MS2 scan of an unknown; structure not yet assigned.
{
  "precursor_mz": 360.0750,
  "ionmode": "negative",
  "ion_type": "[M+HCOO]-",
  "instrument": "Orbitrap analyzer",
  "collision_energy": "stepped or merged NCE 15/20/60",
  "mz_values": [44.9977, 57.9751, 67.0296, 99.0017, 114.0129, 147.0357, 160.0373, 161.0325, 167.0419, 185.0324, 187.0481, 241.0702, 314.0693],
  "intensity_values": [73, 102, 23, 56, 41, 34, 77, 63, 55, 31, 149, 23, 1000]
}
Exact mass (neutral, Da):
315.0766
Write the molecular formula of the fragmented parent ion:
C13H13F3N5O2S-
Which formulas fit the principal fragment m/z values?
314.0693 C12H11F3N5S-; 187.0481 C8H6F3N2-; 185.0324 C8H4F3N2-; 167.0419 C8H5F2N2-; 161.0325 C6H4F3N2-; 160.0373 C7H5F3N-; 114.0129 C3H4N3S-
Fragment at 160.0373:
C7H5F3N-
What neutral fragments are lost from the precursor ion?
CH2O2 (formic acid from the adduct) to 314.0693
Assigned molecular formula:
C12H12F3N5S
Compute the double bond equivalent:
8
Can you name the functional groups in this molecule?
aniline nitrogen; pyridine; trifluoromethyl
Proposed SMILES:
Cc1nnc(N2CC(Nc3ccc(C(F)(F)F)cn3)C2)s1
Identified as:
N-[1-(5-Methyl-1,3,4-thiadiazol-2-yl)azetidin-3-yl]-5-(trifluoromethyl)pyridin-2-amine
